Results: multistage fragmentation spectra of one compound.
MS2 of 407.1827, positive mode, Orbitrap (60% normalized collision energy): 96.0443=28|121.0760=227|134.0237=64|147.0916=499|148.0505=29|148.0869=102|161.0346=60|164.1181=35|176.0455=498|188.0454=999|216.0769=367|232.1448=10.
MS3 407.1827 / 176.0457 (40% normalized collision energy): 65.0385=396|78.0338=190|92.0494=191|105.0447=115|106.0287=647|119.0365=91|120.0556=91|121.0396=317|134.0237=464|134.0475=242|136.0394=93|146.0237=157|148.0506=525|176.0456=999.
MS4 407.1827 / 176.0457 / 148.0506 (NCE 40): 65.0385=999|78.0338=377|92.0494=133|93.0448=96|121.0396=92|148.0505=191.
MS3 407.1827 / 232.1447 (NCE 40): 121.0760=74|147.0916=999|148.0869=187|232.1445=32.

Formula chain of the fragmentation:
C21H23N6O3+, minus C13H17N3O gives C8H6N3O2+, minus CO gives C7H6N3O+
C21H23N6O3+, minus C8H5N3O2 gives C13H18N3O+
Adduct	[M+H]+
Formula	C21H22N6O3
Name	7-{4-OXO-4-[4-(2-PYRIDYL)PIPERAZINO]BUTYL}FURO[2',3':4,5]PYRROLO[1,2-D][1,2,4]TRIAZIN-8(7H)-ONE
Smiles	O=C(CCCn1ncn2c(cc3occc32)c1=O)N1CCN(c2ccccn2)CC1
